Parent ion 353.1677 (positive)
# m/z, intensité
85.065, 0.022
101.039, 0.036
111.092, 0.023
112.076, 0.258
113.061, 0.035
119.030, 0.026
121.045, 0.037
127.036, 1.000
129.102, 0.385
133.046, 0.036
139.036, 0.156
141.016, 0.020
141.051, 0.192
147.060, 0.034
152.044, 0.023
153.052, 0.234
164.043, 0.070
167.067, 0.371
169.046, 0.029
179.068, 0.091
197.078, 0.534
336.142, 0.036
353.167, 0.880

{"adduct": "[M+H]+", "formula": "C18H22F2N2O3", "fragments": "197.078 C11H11F2O+, 167.067 C10H9F2+, 129.102 C6H13N2O+, 127.036 C7H5F2+, 112.076 C6H10NO+", "smiles": "CC1NC(=O)CCC1NC(=O)C1(c2ccc(F)cc2F)CCOCC1", "instrument": "Bruker timsTOF Pro 2", "collision_energy": "20/40/60 eV combined", "ccs": "176.5"}
